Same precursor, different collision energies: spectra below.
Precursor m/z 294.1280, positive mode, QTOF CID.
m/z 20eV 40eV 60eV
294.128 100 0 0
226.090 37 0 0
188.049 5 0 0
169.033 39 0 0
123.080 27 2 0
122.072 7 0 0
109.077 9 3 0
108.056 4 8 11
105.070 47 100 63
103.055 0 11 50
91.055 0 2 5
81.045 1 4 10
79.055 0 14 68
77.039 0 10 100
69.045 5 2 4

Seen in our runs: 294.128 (C14H20N3O2S+) tops the low-energy scan, 77.039 (C6H5+) tops the high-energy scan.
Adduct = [M+H]+
Fragments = 226.090 C11H16NO2S+; 169.033 C8H9O2S+; 108.056 C5H6N3+; 105.070 C8H9+; 103.055 C8H7+; 81.045 C4H5N2+; 77.039 C6H5+
Formula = C14H19N3O2S
Smiles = Cc1ccc(C)c(S(=O)(=O)NC(C)Cn2cccn2)c1
